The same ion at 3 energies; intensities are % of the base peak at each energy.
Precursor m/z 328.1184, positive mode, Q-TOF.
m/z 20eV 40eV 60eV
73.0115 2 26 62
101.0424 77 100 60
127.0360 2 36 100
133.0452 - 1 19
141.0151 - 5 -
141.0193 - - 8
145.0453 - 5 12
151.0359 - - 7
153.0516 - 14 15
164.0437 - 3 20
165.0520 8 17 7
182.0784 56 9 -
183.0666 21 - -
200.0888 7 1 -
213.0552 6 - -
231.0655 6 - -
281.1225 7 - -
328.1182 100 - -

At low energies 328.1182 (C16H20F2NO2S+) dominates the spectrum; 127.0360 (C7H5F2+) does so at high energies.
Q: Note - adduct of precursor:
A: [M+H]+
Q: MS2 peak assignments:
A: 182.0784 C10H10F2N+; 165.0520 C10H7F2+; 164.0437 C10H6F2+; 153.0516 C9H7F2+; 145.0453 C10H6F+; 133.0452 C9H6F+; 127.0360 C7H5F2+; 101.0424 C5H9S+
Q: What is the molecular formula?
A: C16H19F2NO2S
Q: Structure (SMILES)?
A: CSC1(C(=O)NC2CCOC2c2ccc(F)c(F)c2)CCC1
